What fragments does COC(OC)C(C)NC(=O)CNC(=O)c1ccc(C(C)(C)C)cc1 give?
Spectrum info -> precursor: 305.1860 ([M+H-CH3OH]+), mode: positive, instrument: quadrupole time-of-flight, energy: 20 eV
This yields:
strong at m/z 161.097 [C11H13O+], 218.118 [C13H16NO2+].
medium at m/z 88.077 [C4H10NO+], 305.187 [C17H25N2O3+], 190.124 [C12H16NO+].
weak at m/z 273.160 [C16H21N2O2+].
